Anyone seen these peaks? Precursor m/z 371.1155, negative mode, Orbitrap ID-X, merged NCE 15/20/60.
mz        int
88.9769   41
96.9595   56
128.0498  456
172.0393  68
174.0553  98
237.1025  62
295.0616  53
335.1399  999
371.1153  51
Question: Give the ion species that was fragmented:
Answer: [M+Cl]-
Question: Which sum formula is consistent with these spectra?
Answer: C20H20N2O3
Question: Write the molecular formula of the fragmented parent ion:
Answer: C20H20ClN2O3-
Question: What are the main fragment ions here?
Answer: 335.1399 C20H19N2O3-, 174.0553 C10H8NO2-, 172.0393 C10H6NO2-, 128.0498 C9H6N-
Question: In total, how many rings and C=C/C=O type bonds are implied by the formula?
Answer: 12
Question: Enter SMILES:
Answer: COC(=O)c1cn(CC(=O)Nc2cccc(C)c2C)c2ccccc12
